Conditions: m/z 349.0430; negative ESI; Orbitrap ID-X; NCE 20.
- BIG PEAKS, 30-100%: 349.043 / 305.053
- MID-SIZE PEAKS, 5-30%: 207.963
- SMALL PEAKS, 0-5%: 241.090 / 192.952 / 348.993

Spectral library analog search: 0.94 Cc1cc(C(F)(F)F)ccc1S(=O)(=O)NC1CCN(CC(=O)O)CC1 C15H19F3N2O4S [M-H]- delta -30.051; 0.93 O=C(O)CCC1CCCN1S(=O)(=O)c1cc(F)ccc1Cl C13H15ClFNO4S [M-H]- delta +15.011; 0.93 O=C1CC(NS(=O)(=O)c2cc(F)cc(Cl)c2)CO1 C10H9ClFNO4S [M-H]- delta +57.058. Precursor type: [M-H]-. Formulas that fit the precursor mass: C13H16ClFN2O4S (-0.2 ppm), C9H14F4N4O2S2 (+2.4 ppm), C16H9F3N2O4 (-3.3 ppm); 69 CHNOPSFCl formulas within 5 ppm. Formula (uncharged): C13H16ClFN2O4S. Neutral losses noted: CO2 (carbon dioxide) to 305.053. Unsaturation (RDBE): 6. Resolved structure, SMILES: O=C(O)CN1CCC(NS(=O)(=O)c2cc(F)cc(Cl)c2)CC1.
